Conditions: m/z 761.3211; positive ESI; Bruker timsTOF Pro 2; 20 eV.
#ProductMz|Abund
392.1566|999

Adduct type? [2M+Na]+. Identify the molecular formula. C18H22F3N3O2.
